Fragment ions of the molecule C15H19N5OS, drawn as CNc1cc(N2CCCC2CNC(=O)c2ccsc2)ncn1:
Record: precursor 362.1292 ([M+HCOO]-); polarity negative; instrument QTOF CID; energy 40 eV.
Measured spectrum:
strong (>30%): 82.997 [C4H3S-] 123.067 [C5H7N4-] 316.125 [C15H18N5OS-]
medium (5-30%): 96.059 126.001 [C5H4NOS-] 135.063 135.067 [C6H7N4-] 189.113 [C10H13N4-] 232.121 [C11H14N5O-]
weak (<5%): 79.029 [C4H3N2-] 121.050 [C5H5N4-] 138.001 [C6H4NOS-]
Collision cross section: 186.4
